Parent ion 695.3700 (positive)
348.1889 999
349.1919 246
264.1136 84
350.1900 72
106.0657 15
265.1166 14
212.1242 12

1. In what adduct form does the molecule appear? [2M+H]+
2. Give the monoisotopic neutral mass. 347.1809
3. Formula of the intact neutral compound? C19H23F2N3O
4. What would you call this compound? 1-{4-[(2,3-difluorophenyl)methyl]piperidin-1-yl}-2-(3,5-dimethyl-1H-pyrazol-4-yl)ethan-1-one
5. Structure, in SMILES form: c1ccc(F)c(F)c1CC1CCN(C(=O)Cc2c(C)n[nH]c2C)CC1
6. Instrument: Bruker timsTOF Pro 2
7. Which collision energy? 40 eV
8. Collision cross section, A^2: 277.4
